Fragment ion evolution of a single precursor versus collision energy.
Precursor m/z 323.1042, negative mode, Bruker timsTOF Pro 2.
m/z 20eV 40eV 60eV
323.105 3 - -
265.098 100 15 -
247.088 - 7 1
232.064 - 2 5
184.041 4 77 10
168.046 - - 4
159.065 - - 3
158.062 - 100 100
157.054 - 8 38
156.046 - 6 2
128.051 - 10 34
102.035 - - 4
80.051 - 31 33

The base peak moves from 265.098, C16H13N2O2-, at the lowest energy to 158.062, C10H8NO-, at the highest.
1. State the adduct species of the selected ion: [M-H]-
2. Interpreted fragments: 265.098 C16H13N2O2-; 184.041 C11H6NO2-; 158.062 C10H8NO-; 157.054 C10H7NO-; 128.051 C9H6N-; 80.051 C5H6N-
3. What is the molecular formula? C18H16N2O4
4. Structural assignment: Cc1c[nH]cc1C(=O)Nc1ccc(OCC(=O)O)c2ccccc12
